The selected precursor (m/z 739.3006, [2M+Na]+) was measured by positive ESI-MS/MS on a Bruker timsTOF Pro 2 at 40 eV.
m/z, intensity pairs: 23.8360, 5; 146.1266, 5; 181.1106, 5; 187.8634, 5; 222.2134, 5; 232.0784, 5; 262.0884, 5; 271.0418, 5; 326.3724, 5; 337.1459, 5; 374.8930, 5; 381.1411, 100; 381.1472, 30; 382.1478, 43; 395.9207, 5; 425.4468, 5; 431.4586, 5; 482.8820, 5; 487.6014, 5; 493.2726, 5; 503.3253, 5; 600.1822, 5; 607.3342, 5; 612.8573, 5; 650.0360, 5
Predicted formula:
C16H26N2O5S
Structure, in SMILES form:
CCCCN1CCC(NS(=O)(=O)c2c(C)oc(C)c2C(=O)O)CC1
Compound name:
4-[(1-butylpiperidin-4-yl)sulfamoyl]-2,5-dimethylfuran-3-carboxylic acid
